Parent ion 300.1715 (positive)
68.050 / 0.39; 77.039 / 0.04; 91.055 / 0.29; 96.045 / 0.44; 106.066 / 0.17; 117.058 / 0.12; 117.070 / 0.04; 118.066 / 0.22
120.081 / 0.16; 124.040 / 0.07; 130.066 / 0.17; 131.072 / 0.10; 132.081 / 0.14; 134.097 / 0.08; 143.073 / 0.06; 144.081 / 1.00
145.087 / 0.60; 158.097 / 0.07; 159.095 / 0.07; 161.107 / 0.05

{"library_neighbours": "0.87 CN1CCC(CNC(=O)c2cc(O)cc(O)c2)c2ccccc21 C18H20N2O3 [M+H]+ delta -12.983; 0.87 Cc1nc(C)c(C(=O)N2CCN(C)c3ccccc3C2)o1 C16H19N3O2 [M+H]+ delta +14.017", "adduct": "[M+H]+", "formula": "C17H21N3O2", "diagnostic_ions": "91.055 = benzyl/tropylium", "smiles": "Cc1nc(C)c(C(=O)N2Cc3ccccc3N(C)CC2C)o1", "instrument": "Bruker timsTOF Pro 2", "collision_energy": "60 eV", "ccs": "175.1"}
